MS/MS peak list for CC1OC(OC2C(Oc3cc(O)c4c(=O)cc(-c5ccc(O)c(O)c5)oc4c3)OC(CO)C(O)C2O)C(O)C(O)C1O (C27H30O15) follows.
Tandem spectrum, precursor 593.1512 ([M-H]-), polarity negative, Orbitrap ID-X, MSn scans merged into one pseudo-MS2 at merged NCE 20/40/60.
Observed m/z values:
tall	63.0239, 133.0295, 284.0326, 285.0403
medium	65.0032, 83.0139, 107.0139, 109.0296, 132.0217, 149.0244, 151.0037, 175.0400, 199.0400, 227.0349, 255.0298, 256.0376, 593.1516
short	41.0031, 183.0450, 211.0400
